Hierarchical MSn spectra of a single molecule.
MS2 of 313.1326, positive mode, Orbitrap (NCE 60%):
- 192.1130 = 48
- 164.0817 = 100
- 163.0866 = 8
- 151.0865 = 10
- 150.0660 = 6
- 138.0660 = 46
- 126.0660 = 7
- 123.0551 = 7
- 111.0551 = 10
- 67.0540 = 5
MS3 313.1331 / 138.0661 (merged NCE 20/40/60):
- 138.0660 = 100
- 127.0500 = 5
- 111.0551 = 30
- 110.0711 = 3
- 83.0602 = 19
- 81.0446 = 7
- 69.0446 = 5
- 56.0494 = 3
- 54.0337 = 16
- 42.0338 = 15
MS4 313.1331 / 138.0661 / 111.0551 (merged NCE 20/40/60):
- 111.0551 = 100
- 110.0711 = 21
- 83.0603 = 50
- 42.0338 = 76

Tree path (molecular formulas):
C13H21N4O3S+, minus C7H13NO2S gives C6H8N3O+, minus CHN gives C5H7N2O+
Question: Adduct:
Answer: [M+H]+
Question: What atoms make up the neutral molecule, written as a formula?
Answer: C13H20N4O3S
Question: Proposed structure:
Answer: Cn1ccnc(N2CCCC(NS(=O)(=O)C3CC3)C2)c1=O
